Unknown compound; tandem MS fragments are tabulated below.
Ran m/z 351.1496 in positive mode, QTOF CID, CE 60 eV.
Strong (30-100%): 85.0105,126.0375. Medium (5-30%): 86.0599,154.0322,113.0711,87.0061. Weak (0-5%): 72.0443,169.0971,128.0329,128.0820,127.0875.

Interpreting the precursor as [M+H]+ gives M = 351.1496 - 1.0073, i.e. 350.1423 Da.
We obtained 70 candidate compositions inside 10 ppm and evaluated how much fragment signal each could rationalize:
C11H17F3N8O2 -1.0 ppm, 100%
C16H22N4O3S +3.0 ppm, 100%
C18H20F2N2O3 -5.4 ppm, 100%
Coverage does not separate C16H22N4O3S from C11H17F3N8O2; the formula is C16H22N4O3S (+3.0 ppm, RDBE 8).
Here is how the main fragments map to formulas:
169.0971 C8H13N2O2+, loss of C8H10N2OS
154.0322 C7H8NOS+, loss of C9H15N3O2
126.0375 C6H8NS+, loss of C10H15N3O3
113.0711 C5H9N2O+, loss of C11H14N2O2S
86.0599 C4H8NO+, loss of C12H15N3O2S
72.0443 C3H6NO+, loss of C13H17N3O2S
Bond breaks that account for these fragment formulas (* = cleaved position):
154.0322 *C(=O)Cc1nc(C)sc1C
126.0375 *Cc1nc(C)sc1C
113.0711 *c1nnc(C(C)C)o1
86.0599 *C1CN(*)CCO1
Hence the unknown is C(C)(C)c1nnc(C2CN(C(=O)Cc3nc(C)sc3C)CCO2)o1, corresponding to C16H22N4O3S.
